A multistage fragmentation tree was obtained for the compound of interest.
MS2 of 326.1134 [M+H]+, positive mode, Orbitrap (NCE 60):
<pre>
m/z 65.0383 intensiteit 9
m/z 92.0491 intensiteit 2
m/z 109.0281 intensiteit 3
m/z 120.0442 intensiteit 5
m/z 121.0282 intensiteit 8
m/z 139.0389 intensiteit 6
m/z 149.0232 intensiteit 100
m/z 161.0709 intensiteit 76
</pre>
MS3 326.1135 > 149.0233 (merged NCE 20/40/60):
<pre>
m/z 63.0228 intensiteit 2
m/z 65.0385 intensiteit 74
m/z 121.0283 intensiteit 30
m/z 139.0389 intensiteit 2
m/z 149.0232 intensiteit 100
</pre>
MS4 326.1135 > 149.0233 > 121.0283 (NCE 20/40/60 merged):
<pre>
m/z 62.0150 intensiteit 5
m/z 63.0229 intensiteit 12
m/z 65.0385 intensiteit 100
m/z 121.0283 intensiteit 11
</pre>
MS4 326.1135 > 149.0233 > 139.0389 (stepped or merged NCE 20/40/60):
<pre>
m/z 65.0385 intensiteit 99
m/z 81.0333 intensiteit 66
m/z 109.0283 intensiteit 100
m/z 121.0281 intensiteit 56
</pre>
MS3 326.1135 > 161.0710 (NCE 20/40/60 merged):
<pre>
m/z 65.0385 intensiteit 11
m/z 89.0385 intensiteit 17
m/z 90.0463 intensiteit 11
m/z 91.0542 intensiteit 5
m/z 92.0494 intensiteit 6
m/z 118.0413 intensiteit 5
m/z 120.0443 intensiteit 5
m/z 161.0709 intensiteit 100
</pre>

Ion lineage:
C17H16N3O4+ -(C9H11N3O)-> C8H5O3+ -(CO)-> C7H5O2+
C17H16N3O4+ -(C8H7NO3)-> C9H9N2O+
1. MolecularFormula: C17H15N3O4
2. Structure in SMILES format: c12ccc(C(=O)NCc3cc(-c4ccco4)n(C)n3)cc1OCO2
